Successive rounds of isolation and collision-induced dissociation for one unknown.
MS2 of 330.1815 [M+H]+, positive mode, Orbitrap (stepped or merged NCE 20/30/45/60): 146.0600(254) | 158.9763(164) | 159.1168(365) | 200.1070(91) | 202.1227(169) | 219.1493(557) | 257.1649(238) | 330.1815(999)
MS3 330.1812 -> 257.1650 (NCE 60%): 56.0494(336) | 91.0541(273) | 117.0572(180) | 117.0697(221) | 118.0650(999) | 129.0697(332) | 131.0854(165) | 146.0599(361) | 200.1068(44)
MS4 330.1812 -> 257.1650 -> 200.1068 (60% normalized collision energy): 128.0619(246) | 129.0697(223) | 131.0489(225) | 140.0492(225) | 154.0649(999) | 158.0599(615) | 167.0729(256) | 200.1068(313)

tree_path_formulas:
C18H24N3O3+ -(C2H3NO2)-> C16H21N2O+ -(C3H7N)-> C13H14NO+
So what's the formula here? C18H23N3O3
Best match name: Lenalidomide-C5-NH2
Structural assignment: NCCCCCc1cccc2c1CN(C1CCC(=O)NC1=O)C2=O
